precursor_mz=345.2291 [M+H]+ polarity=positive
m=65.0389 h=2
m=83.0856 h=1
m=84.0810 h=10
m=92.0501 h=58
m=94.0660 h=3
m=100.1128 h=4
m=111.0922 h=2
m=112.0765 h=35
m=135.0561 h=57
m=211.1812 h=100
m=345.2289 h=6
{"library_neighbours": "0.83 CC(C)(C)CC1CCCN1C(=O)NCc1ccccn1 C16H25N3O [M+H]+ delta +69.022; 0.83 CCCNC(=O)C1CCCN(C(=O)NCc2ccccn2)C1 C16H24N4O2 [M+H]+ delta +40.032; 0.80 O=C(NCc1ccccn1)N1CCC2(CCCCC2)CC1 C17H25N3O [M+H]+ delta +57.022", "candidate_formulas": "C11H30ClFN8O (+0.9 ppm), C19H28N4O2 (+1.7 ppm), C17H33N2O3P (-3.1 ppm), C18H33ClN2O2 (-3.6 ppm), C15H24N10 (+9.5 ppm); 24 CHNOPSFCl formulas within 10 ppm", "formula": "C19H28N4O2", "precursor_ion": "C19H29N4O2+", "fragments": "211.1812 C12H23N2O+; 135.0561 C7H7N2O+; 92.0501 C6H6N+", "smiles": "O=C(NC1CCCCC1)C1CCN(C(=O)NCc2ccccn2)CC1", "name": "N4-cyclohexyl-N1-[(pyridin-2-yl)methyl]piperidine-1,4-dicarboxamide", "instrument": "Bruker timsTOF Pro 2", "collision_energy": "stepped 20/40/60 eV", "ccs": "183.0"}
